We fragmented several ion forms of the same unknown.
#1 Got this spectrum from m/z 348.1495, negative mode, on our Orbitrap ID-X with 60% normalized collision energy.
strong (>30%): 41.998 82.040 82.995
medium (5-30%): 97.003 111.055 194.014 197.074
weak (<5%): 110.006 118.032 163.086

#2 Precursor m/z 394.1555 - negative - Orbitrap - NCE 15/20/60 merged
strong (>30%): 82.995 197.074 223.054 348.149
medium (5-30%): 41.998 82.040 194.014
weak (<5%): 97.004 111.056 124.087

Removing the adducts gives 349.1568 from 348.1495 as [M-H]-; 349.1573 from 394.1555 as [M+HCOO]-.
FORMULA: C16H23N5O2S
FRAGMENTS: from the [M+HCOO]- precursor, 348.149 C16H22N5O2S-, 223.054 C10H11N2O2S-, 41.998 CNO-
SMILES: CCCn1nccc1NC(=O)NC(CC)C(=O)NCc1cccs1
